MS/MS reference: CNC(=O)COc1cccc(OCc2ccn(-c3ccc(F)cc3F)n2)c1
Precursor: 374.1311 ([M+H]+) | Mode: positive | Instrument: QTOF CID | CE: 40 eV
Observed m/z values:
high (30-100%)	193.0586 [C10H7F2N2+]
mid (5-30%)	153.0391, 166.0468
low (0-5%)	140.0310, 173.0522
CCS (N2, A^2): 176.4
